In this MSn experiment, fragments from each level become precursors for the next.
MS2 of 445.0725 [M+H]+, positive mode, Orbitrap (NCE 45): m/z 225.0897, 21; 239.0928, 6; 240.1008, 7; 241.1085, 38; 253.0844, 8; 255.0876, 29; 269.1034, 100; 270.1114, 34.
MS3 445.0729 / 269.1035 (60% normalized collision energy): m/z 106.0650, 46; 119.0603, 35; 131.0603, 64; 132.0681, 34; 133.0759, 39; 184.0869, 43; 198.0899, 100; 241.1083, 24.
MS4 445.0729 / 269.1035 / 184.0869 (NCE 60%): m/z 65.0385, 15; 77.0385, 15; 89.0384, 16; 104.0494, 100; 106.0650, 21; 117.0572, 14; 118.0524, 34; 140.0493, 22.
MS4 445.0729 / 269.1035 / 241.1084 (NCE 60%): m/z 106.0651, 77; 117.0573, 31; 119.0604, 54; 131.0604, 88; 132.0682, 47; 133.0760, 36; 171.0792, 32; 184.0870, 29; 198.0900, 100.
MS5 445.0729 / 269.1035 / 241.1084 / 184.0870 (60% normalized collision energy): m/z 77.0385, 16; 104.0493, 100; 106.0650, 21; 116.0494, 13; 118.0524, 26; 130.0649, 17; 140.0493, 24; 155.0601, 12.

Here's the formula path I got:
C20H18ClN4O4S+, minus C6H5ClO2S gives C14H13N4O2+, minus CO gives C13H13N4O+
Question: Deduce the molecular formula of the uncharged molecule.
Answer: C20H17ClN4O4S
Question: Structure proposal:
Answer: COc1ccc2nc(-c3ccc(OC)c(NS(=O)(=O)c4ccccc4Cl)c3)cn2n1
